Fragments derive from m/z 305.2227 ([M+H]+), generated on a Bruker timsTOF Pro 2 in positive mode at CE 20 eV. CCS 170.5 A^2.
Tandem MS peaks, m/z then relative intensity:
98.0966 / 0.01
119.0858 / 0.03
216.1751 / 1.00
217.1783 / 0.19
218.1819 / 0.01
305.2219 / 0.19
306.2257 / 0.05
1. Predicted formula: C18H28N2O2
2. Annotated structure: CCc1cccc(CN2CCCC(N(C)CC(=O)O)CC2)c1
